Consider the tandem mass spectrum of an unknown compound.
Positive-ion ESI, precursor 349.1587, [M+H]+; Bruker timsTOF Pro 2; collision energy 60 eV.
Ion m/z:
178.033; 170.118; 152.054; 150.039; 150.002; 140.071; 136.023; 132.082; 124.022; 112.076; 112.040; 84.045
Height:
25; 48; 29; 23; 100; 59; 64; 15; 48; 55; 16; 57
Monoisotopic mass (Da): 348.1508. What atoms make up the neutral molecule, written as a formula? C18H24N2O3S. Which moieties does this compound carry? amide; thioether; benzene ring; morpholine. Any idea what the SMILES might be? CC1CN(C(=O)CCC(=O)N2CCSc3ccccc32)C(C)CO1.
